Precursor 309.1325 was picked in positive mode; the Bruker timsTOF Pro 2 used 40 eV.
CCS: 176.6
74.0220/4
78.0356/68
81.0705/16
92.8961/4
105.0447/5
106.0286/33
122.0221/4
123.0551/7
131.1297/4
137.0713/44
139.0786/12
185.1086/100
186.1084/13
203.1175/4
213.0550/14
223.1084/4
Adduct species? [M+Na]+. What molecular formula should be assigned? C15H18N4O2. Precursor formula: C15H18N4NaO2+. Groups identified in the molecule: amide; pyridine. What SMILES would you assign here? Cc1nc(C2(NC(=O)c3ccccn3)CCCCC2)no1.
